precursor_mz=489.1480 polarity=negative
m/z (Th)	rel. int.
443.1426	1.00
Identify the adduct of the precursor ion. [M+HCOO]-. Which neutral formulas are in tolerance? C16H27F6O5P (-0.5 ppm), C18H28N4O5S2 (-0.7 ppm), C14H25FN4O11 (-1.3 ppm), C20H35Cl2FOS2 (+1.7 ppm); 127 CHNOPSFCl formulas within 5 ppm. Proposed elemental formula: C18H28N4O5S2. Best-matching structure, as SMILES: CC(=O)Nc1ccc(S(=O)(=O)N2CCN(S(=O)(=O)N3CCCCCC3)CC2)cc1. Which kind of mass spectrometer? Orbitrap ID-X. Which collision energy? NCE 15.
